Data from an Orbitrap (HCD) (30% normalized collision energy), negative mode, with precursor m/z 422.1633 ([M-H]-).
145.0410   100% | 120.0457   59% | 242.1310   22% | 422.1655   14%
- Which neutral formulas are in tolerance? C22H22FN5O3 (-0.2 ppm), C12H29N3O13 (+1.3 ppm), C25H29NOS2 (+3.6 ppm); 72 CHNOPSFCl formulas within 5 ppm
- Molecular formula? C22H22FN5O3
- Fragment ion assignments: 145.0410 C8H5N2O-; 120.0457 C7H6NO-
- Key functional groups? amide; urea; benzene ring; aryl fluoride
- Best-matching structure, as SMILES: NC(=O)c1cc(NC(=O)N2CCCCCC2c2noc(-c3ccccc3)n2)ccc1F
